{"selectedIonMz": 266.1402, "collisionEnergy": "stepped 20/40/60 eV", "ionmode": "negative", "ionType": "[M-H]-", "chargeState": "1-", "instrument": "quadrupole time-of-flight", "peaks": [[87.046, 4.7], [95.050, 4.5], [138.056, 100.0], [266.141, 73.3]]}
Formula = C14H21NO4
Fragments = 138.056 C7H8NO2-, 95.050 C6H7O-, 87.046 C4H7O2-
Smiles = CCc1ccc(C(=O)NC(C)(C)C(C)(C)C(=O)O)o1
